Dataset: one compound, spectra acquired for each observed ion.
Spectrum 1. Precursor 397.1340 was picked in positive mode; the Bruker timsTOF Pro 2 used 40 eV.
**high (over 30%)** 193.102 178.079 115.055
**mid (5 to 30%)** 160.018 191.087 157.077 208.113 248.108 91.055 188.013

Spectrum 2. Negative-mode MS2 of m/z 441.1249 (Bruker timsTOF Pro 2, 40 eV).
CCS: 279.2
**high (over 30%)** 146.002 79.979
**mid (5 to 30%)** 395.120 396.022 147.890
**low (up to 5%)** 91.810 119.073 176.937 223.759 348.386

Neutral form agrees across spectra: 396.1267 from 397.1340 as [M+H]+; 396.1267 from 441.1249 as [M+HCOO]-.
{"formula": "C20H20N4O3S", "fragments": "from the [M+H]+ precursor, 208.113 C15H14N+, 193.102 C15H13+, 191.087 C15H11+, 178.079 C14H10+, 115.055 C9H7+", "smiles": "NS(=O)(=O)c1cnn(CC(=O)N2CCc3ccccc3C2c2ccccc2)c1", "name": "1-{2-oxo-2-[(1R)-1-phenyl-1,2,3,4-tetrahydroisoquinolin-2-yl]ethyl}-1H-pyrazole-4-sulfonamide"}
